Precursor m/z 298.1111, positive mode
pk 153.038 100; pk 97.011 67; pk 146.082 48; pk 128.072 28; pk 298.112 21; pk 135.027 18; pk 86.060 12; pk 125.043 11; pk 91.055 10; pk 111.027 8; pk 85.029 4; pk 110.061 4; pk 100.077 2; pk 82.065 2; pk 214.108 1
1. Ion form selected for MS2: [M+H]+
2. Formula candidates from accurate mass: C14H19NO4S (+1.2 ppm), C12H21F2NOS2 (+1.9 ppm), C8H20N5O3PS (+4.6 ppm), C10H19NO9 (-7.3 ppm); 32 CHNOPSFCl formulas within 10 ppm
3. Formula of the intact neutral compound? C14H19NO4S
4. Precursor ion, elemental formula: C14H20NO4S+
5. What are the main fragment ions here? 153.038 C8H9OS+, 146.082 C6H12NO3+, 135.027 C8H7S+, 128.072 C6H10NO2+, 125.043 C7H9S+, 111.027 C6H7S+, 97.011 C5H5S+, 86.060 C4H8NO+
6. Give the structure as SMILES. O=C(O)CC1CN(C(=O)CCCc2cccs2)CCO1
7. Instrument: Bruker timsTOF Pro 2
8. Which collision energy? stepped 20/40/60 eV
9. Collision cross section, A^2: 163.6
